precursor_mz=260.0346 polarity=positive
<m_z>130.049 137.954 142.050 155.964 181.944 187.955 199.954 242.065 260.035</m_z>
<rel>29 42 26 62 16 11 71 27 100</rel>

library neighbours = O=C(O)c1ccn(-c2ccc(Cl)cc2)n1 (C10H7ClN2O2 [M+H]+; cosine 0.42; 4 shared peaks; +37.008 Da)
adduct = [M+Na]+
neutral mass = 237.0460
candidate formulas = C6H12ClN5OS (+1.1 ppm), C11H11NO3S (-2.5 ppm), C6H11F4NO2S (+3.0 ppm); 8 CHNOPSFCl formulas within 5 ppm
formula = C11H11NO3S
fragments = 155.964 C7HNaOS+
smiles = O=C(O)CCN1C(=O)CSc2ccccc21
instrument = Orbitrap ID-X
collision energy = 20% (normalized)
